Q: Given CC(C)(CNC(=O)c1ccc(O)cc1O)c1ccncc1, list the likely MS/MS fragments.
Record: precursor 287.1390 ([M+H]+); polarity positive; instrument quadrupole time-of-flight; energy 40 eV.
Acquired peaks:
DOMINANT (30-100%): 122.097 [C8H12N+],137.024 [C7H5O3+]
INTERMEDIATE (5-30%): 106.066 [C7H8N+],120.081 [C8H10N+],121.089 [C8H11N+],134.097 [C9H12N+]
MINOR (0-5%): 81.033 [C5H5O+]
CCS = 169.2
